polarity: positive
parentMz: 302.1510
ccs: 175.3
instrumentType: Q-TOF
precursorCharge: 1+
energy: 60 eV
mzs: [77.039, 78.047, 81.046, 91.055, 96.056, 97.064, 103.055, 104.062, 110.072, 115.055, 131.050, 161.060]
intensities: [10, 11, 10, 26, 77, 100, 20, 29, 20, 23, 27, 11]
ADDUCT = [M+H]+
NEUTRAL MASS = 301.1426
FORMULA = C16H19N3O3
FRAGMENTS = 131.050 C9H7O+, 115.055 C9H7+, 110.072 C5H8N3+, 104.062 C8H8+, 103.055 C8H7+, 97.064 C6H9O+, 96.056 C4H6N3+, 91.055 C7H7+
DIAGNOSTIC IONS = 91.055 = benzyl/tropylium; 77.039 = phenyl
GROUPS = amide, methoxy, benzene ring, pyrazole
SMILES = C=CCc1ccc(OCC(=O)Nc2ccn(C)n2)c(OC)c1
